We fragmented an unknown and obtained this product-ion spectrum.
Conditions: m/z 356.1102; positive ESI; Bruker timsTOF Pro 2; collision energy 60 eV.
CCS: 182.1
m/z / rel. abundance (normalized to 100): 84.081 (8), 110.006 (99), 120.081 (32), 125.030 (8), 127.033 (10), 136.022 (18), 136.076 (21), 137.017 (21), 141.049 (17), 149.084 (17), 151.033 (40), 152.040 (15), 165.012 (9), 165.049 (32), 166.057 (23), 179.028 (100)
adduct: [M+H]+
formula: C15H21N3O3S2
groups: amide, piperidine, thiophene, pyrazole
smiles: Cc1nn(C)c2sc(C(=O)N3CCCCC3CS(C)(=O)=O)cc12
